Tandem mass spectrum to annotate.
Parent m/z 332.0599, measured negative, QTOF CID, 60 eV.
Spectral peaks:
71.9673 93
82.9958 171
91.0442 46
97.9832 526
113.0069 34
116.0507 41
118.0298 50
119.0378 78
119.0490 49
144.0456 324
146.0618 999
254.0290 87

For [M-H]- the neutral molecule weighs 332.0599 + 1.0073 = 333.0672.
formula_candidates=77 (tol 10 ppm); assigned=C16H15NO5S; error=+0.2 ppm; rdbe=10
The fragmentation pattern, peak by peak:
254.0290 C14H8NO2S-, loss of C2H6O3
146.0618 C9H8NO-, loss of C7H6O4S
144.0456 C9H6NO-, loss of C7H8O4S
119.0378 C7H5NO-, loss of C9H9O4S
118.0298 C7H4NO-, loss of C9H10O4S
97.9832 C4H2OS-, loss of C12H12NO4
82.9958 C4H3S-, loss of C12H11NO5
Matched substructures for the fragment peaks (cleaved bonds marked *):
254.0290 *c1ccsc1C(=O)NC(*)c1ccc2c(c1)CCO2
146.0618 *NC(*)c1ccc2c(c1)CCO2
144.0456 *NC(*)c1ccc2c(c1)CCO2
97.9832 *Oc1ccsc1*
This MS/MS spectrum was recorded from COc1ccsc1C(=O)NC(C(=O)O)c1ccc2c(c1)CCO2, which has the formula C16H15NO5S.
